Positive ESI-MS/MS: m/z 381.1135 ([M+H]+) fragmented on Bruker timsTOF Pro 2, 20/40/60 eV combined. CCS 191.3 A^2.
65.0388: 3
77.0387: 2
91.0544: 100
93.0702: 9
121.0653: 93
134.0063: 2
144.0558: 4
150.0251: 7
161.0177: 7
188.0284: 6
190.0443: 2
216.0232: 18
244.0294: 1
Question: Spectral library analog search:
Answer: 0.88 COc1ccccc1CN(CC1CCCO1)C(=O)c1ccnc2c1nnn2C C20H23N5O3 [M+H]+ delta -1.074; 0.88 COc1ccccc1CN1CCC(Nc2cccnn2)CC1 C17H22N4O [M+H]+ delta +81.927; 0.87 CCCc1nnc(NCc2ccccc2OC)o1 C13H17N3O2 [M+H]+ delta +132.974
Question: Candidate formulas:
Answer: C18H16N6O2S (+1.8 ppm), C11H26Cl2N4O4S (+2.7 ppm), C19H21FO5S (-8.3 ppm), C11H23Cl2FN4O5 (+8.6 ppm); 162 CHNOPSFCl formulas within 10 ppm
Question: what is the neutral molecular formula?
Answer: C18H16N6O2S
Question: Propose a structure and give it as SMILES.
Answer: COc1ccccc1CNC(=O)CSc1nc2ccccc2c2nnnn12
